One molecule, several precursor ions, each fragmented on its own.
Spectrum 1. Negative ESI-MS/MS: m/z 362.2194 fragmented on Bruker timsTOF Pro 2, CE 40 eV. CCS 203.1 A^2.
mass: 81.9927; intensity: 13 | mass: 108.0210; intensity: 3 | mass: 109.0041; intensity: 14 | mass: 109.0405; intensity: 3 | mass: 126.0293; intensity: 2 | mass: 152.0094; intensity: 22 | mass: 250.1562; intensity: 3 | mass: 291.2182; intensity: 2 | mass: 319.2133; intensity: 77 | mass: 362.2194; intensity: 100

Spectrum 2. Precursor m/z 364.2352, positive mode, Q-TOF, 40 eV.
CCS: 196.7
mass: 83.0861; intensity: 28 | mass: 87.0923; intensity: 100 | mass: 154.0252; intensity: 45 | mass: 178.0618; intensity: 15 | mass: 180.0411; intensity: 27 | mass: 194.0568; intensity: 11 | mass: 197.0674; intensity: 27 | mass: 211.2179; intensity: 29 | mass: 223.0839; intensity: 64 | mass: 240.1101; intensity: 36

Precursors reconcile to 363.2267 from 362.2194 as [M-H]-; 363.2279 from 364.2352 as [M+H]+.
Formula	C18H29N5O3
Fragments	from the [M-H]- precursor, 319.2133 C17H27N4O2-, 152.0094 C5H2N3O3-, 109.0405 C5H5N2O-, 109.0041 C4HN2O2-, 108.0210 C4H2N3O-
Smiles	C1CC(C(C)C)CCC1N1CCN(C(=O)c2[nH]c(=O)[nH]c(=O)c2N)CC1
